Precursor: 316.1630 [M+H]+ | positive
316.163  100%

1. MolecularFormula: C15H20F3N3O
2. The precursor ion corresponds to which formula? C15H21F3N3O+
3. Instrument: Orbitrap ID-X
4. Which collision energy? NCE 20%
